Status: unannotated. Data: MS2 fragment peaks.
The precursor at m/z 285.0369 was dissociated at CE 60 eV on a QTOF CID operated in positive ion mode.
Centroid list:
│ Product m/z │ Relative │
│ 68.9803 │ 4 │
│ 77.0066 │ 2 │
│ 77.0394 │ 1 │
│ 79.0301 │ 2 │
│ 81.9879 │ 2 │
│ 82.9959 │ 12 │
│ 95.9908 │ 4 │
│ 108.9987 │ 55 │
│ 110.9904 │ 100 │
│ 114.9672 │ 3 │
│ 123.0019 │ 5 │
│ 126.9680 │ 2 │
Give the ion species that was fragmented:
[M+H]+
Computed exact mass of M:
284.0289
Parent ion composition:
C11H13N2O3S2+
Can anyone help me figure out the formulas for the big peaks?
123.0019 C5H3N2S+; 82.9959 C4H3S+; 68.9803 C3HS+
Assign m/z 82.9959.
C4H3S+
Name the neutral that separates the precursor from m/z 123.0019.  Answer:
C6H10O3S
What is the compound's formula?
C11H12N2O3S2
Ring/double-bond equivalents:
7
Substructure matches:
ester, thioether, thiophene
Proposed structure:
CCOC(=O)C(C)Sc1nnc(-c2cccs2)o1
